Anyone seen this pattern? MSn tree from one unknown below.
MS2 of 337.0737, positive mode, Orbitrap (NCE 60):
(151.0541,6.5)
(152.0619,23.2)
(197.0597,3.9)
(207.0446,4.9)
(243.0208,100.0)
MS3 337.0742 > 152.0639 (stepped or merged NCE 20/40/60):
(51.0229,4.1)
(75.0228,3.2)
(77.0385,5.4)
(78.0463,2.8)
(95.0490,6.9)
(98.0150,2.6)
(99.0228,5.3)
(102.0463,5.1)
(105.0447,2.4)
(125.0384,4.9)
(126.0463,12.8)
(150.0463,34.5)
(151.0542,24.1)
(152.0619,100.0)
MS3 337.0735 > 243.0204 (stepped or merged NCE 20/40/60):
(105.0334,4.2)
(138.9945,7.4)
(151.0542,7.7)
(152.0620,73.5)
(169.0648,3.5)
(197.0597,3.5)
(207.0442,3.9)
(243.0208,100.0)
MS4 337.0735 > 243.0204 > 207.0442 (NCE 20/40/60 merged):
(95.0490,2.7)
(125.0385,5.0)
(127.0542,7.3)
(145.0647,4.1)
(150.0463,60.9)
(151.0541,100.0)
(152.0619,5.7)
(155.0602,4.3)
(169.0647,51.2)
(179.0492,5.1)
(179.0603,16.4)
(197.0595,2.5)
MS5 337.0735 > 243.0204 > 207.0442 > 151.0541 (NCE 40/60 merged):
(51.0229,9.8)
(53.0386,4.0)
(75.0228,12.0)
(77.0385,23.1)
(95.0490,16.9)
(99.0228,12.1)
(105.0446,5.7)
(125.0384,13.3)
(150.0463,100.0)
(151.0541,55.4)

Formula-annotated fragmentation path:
C19H14ClN2O2+ -(C5H6N2)-> C14H8ClO2+ -(ClH)-> C14H7O2+ -(C2O2)-> C12H7+
What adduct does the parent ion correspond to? [M+H]+. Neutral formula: C19H13ClN2O2. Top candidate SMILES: O=C(Nc1ccncc1)c1ccccc1C(=O)c1ccc(Cl)cc1.
